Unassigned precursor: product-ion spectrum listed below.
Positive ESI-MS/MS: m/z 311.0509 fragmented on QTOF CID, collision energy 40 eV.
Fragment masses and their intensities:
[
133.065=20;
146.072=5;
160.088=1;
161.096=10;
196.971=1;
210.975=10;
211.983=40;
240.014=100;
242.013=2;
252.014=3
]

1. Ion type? [M+H]+
2. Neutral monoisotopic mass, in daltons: 310.0429
3. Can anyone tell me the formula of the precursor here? C12H16BrN4O+
4. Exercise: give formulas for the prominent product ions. 240.014 C9H11BrN3+; 211.983 C7H7BrN3+
5. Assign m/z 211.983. C7H7BrN3+
6. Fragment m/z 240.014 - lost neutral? C3H5NO
7. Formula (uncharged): C12H15BrN4O
8. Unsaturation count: 7
9. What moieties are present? amide, secondary amine, benzene ring, imidazole, aryl bromide
10. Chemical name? N-(6-bromo-1-ethyl-1H-1,3-benzodiazol-2-yl)-2-(methylamino)acetamide
11. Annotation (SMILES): CCn1c(NC(=O)CNC)nc2ccc(Br)cc21
